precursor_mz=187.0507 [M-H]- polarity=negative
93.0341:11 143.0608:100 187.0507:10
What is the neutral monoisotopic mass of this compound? 188.0586
Provide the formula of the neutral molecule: C10H8N2O2
Formula, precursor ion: C10H7N2O2-
Which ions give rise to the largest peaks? 143.0608 C9H7N2-
Neutral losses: CO2 (carbon dioxide) to 143.0608
Substructure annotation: carboxylic acid, benzene ring, pyridine
Best-matching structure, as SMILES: c12ccnc(N)c1ccc(C(=O)O)c2
Which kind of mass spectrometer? Orbitrap ID-X
CE: NCE 20
